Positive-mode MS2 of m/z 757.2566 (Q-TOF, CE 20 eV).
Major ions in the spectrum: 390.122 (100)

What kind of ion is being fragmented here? [2M+Na]+
Exact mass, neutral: 367.1332
Identify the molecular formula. C20H18FN3O3
